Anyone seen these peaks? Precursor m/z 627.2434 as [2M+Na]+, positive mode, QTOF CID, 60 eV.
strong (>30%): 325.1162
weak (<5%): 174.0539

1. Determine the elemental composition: C16H18N2O4
2. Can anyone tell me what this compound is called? N-[(furan-2-yl)methyl]-3-[(2-methoxyphenyl)formamido]propanamide
3. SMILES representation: COc1ccccc1C(=O)NCCC(=O)NCc1ccco1
